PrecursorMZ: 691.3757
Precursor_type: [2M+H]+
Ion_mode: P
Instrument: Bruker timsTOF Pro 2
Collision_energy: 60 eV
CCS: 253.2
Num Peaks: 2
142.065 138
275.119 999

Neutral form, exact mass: 345.1841. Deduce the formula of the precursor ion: C44H47N6O2+. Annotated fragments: 275.119 C18H15N2O+, 142.065 C10H8N+. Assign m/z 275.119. C18H15N2O+. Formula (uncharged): C22H23N3O. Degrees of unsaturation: 13. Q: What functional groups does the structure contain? amide; aniline nitrogen; benzene ring; pyridine; pyrrolidine. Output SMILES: Cc1cc(C(=O)N2CCCC2)ccc1NCc1cnc2ccccc2c1.
